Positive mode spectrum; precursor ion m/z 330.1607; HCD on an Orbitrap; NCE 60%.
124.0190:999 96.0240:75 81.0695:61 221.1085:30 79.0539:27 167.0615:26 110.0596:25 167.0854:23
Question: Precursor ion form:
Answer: [M+H]+
Question: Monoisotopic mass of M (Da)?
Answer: 329.1540
Question: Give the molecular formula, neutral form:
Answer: C18H20FN3O2
Question: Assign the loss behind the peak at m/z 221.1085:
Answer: C6H7NO
Question: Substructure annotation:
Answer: amide, pyridine, piperidine, aryl fluoride
Question: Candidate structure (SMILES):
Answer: Cc1cccc(OCC2CCCN(C(=O)c3ccncc3F)C2)n1
